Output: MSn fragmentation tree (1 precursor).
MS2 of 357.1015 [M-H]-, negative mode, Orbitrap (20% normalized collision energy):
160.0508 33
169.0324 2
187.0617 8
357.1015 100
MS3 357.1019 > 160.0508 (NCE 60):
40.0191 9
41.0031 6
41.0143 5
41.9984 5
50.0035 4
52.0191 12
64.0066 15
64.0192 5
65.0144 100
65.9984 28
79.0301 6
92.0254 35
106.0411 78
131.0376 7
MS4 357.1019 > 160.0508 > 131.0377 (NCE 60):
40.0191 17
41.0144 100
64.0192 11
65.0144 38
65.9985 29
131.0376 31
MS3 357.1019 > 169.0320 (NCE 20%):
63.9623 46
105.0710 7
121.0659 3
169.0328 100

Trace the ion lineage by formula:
C17H17N4O3S- -(C9H11NO2S)-> C8H6N3O- -(HN2)-> C8H5NO-
C17H17N4O3S- -(C9H8N4O)-> C8H9O2S-
{"formula": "C17H18N4O3S", "smiles": "CCc1ccccc1S(=O)(=O)N1CCc2nc3cc[nH]n3c(=O)c2C1"}
